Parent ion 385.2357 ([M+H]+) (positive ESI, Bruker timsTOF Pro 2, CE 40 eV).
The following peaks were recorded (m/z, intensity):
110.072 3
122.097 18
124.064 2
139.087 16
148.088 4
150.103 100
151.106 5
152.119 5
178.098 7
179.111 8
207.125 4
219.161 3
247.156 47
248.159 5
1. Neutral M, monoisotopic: 384.2274
2. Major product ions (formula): 247.156 C13H19N4O+, 150.103 C8H12N3+, 122.097 C8H12N+
3. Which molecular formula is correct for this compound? C20H28N6O2
4. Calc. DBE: 10
5. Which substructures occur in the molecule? lactam; tertiary amine; aniline nitrogen; pyridine; pyrrolidine; pyrazole
6. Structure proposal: CN(C)c1ncccc1OC1CCN(C2CCCN(c3cnn(C)c3)C2=O)C1
